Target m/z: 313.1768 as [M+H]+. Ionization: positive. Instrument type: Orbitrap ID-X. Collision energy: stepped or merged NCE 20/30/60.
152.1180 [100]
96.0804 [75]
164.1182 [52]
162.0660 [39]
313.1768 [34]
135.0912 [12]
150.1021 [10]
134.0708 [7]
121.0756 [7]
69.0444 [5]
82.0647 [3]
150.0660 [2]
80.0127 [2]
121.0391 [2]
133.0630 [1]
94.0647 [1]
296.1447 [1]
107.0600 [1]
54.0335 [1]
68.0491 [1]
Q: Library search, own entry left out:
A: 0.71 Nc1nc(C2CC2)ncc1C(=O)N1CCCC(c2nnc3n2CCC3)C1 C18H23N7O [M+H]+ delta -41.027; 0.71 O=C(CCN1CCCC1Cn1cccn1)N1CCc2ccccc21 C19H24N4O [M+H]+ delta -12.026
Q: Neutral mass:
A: 312.1699
Q: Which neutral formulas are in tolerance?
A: C16H20N6O (-1.1 ppm), C8H22ClFN10 (-2.0 ppm), C15H24N2O5 (+3.2 ppm), C13H29FN2OS2 (-3.2 ppm); 15 CHNOPSFCl formulas within 5 ppm
Q: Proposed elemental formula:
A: C16H20N6O
Q: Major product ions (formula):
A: 164.1182 C9H14N3+, 162.0660 C8H8N3O+, 152.1180 C8H14N3+, 135.0912 C8H11N2+, 96.0804 C6H10N+
Q: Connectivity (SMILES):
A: COc1ccc2[nH]c(CN3CCC(c4ncc[nH]4)CC3)nc2n1
